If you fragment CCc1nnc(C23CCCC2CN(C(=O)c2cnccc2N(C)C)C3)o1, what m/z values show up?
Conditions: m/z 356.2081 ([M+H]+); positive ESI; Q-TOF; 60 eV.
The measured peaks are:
* 78.0349 -> 12 C5H4N+
* 92.0503 -> 14 C6H6N+
* 94.0660 -> 29
* 106.0549 -> 10 C6H6N2+
* 119.0611 -> 10 C7H7N2+
* 121.0766 -> 75 C7H9N2+
* 133.0767 -> 13 C8H9N2+
* 149.0717 -> 100 C8H9N2O+
